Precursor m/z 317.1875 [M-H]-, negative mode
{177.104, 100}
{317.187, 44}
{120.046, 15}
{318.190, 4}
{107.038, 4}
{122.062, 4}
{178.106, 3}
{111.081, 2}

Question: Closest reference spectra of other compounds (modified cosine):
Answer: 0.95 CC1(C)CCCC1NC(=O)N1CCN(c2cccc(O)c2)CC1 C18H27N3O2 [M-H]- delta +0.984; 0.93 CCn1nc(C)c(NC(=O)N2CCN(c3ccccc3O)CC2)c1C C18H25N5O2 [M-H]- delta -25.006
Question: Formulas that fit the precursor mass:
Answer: C11H26N8OS (-0.8 ppm), C18H26N2O3 (+1.4 ppm), C16H28F2N2S (+2.0 ppm), C11H23FN8O2 (+6.2 ppm), C14H22N8O (+9.8 ppm); 17 CHNOPSFCl formulas within 10 ppm
Question: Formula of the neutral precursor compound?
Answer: C18H26N2O3
Question: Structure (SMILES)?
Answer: O=C(C(O)C1CCCCC1)N1CCN(c2cccc(O)c2)CC1
Question: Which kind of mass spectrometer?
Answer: Bruker timsTOF Pro 2
Question: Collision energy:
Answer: stepped 20/40/60 eV
Question: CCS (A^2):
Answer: 189.2
